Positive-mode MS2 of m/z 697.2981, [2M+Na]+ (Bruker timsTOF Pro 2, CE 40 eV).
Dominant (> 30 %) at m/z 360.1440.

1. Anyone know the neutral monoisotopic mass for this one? 337.1539
2. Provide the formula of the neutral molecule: C18H19N5O2
